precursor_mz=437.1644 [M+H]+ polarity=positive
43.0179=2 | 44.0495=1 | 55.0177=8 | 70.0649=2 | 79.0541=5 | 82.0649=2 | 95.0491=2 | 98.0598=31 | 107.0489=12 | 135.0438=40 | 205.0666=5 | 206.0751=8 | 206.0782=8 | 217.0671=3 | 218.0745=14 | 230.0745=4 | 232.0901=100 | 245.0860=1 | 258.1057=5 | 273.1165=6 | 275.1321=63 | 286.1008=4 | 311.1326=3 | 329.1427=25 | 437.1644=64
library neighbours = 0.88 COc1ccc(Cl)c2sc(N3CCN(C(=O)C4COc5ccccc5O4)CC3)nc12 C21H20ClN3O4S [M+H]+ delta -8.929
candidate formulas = C23H24N4O3S (+0.5 ppm), C13H28ClF2N6O4P (+1.1 ppm), C18H25ClN8OS (+2.4 ppm); 108 CHNOPSFCl formulas within 5 ppm
formula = C23H24N4O3S
smiles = CCc1csc(-c2ccc(N3CCN(C(=O)C4COc5ccccc5O4)CC3)nc2)n1
name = 1-(2,3-DIHYDRO-1,4-BENZODIOXINE-2-CARBONYL)-4-[5-(4-ETHYL-1,3-THIAZOL-2-YL)PYRIDIN-2-YL]PIPERAZINE
instrument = Orbitrap ID-X
collision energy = stepped or merged NCE 20/45/60
